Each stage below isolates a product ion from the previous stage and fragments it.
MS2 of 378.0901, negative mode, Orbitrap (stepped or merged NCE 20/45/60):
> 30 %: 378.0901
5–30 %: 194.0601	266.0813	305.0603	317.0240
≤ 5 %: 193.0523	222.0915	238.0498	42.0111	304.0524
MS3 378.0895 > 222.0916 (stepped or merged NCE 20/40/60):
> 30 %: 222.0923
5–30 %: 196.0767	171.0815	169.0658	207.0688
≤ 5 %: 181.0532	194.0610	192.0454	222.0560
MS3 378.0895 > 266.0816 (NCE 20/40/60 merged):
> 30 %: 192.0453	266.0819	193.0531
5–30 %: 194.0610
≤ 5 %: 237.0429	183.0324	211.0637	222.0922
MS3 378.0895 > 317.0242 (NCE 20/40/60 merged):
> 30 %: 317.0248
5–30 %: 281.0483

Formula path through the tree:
C22H17ClNO3- -(C7H5ClO2)-> C15H12NO-
C22H17ClNO3- -(C6H5Cl)-> C16H12NO3-
Q: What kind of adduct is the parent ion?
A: [M-H]-
Q: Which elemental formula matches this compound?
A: C22H18ClNO3
Q: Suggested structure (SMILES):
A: CCOC(=O)C1=C(C)NC2=C(C(=O)c3ccccc32)C1c1cccc(Cl)c1
